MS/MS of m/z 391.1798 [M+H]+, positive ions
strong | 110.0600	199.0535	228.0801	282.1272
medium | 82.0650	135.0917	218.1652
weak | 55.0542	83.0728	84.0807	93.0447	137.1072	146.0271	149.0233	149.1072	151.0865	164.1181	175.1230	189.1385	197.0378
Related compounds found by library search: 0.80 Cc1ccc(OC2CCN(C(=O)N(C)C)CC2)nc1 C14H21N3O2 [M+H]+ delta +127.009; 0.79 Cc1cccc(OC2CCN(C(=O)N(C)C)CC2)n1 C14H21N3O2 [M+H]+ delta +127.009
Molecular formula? C19H26N4O3S
Identify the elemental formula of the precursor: C19H27N4O3S+
Do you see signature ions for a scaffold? 84.0807 = tetrahydropyridinium (piperidine type)
Calc. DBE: 9
Structure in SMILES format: Cc1cccnc1OC1CCN(S(=O)(=O)c2c3c(nn2C)CCCC3)CC1
Instrument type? Orbitrap ID-X
Which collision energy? NCE 30%
